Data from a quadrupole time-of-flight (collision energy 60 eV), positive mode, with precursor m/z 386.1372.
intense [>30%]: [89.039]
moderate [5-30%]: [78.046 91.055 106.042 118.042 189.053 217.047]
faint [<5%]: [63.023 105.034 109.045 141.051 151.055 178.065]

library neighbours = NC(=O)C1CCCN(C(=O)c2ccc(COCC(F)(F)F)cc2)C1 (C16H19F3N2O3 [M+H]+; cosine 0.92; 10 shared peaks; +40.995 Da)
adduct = [M+H]+
candidate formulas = C25H20FNS (-0.3 ppm), C22H18F3NO2 (+2.5 ppm), C13H20N7O5P (+9.3 ppm); 117 CHNOPSFCl formulas within 10 ppm
formula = C22H18F3NO2
fragments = 217.047 C10H8F3O2+, 189.053 C9H8F3O+, 118.042 C8H6O+, 91.055 C7H7+, 89.039 C7H5+
diagnostic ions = 105.034 = benzoyl, 91.055 = benzyl/tropylium
smiles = O=C(Nc1ccccc1-c1ccccc1)c1ccc(COCC(F)(F)F)cc1
